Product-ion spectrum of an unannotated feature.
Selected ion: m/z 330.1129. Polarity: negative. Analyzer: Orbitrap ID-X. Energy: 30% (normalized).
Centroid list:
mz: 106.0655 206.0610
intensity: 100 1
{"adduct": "[M-H]-", "formula": "C21H17NO3", "smiles": "CN(C(=O)c1ccccc1-c1ccccc1C(=O)O)c1ccccc1"}
